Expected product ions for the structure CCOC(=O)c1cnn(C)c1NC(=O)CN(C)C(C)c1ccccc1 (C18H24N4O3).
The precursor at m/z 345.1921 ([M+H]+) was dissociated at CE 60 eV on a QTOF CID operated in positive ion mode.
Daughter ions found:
- 77.0388 (int. 32) = C6H5+
- 79.0544 (int. 27) = C6H7+
- 98.0715 (int. 7) = C4H8N3+
- 103.0545 (int. 26) = C8H7+
- 105.0703 (int. 100) = C8H9+
- 124.0512 (int. 46) = C5H6N3O+
- 142.0617 (int. 12) = C5H8N3O2+
- 152.0459 (int. 5) = C6H6N3O2+
